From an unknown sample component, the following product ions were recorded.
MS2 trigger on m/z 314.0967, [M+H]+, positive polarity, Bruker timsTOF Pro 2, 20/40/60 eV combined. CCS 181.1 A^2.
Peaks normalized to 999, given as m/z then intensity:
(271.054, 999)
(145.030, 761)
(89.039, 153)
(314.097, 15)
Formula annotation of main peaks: 271.054 C14H11N2O2S+, 145.030 C9H5O2+, 89.039 C7H5+. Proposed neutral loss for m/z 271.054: C2H5N. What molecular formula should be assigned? C16H15N3O2S. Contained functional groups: amide; tertiary amine; benzene ring; furan; thiazole. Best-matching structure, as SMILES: CN1CCc2nc(NC(=O)c3cc4ccccc4o3)sc2C1. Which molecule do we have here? N-{5-methyl-4H,5H,6H,7H-[1,3]thiazolo[5,4-c]pyridin-2-yl}-1-benzofuran-2-carboxamide.
